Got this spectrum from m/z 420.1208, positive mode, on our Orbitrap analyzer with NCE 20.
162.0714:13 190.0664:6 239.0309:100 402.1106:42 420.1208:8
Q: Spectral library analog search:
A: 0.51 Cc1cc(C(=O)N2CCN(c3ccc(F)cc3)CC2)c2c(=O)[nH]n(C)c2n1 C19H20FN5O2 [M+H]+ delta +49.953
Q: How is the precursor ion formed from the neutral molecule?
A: [M+H]+
Q: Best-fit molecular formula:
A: C20H22FN3O2S2
Q: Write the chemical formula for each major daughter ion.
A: 402.1106 C20H21FN3OS2+; 239.0309 C10H11N2OS2+; 190.0664 C11H9FNO+; 162.0714 C10H9FN+
Q: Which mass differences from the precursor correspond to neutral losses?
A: H2O (water) to 402.1106
Q: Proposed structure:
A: C(=O)(c1cc2sc(N(CC)CC)nc2s1)N1CCC(O)(c2ccc(F)cc2)C1
